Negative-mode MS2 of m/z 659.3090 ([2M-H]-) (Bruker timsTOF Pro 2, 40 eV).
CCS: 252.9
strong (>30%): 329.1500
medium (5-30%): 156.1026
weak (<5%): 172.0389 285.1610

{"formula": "C18H22N2O4", "fragments": "329.1500 C18H21N2O4-; 156.1026 C8H14NO2-", "groups": "carboxylic acid; amide; lactam; benzene ring; piperidine", "smiles": "O=C(O)CCC1CCCCN1C(=O)CN1Cc2ccccc2C1=O"}
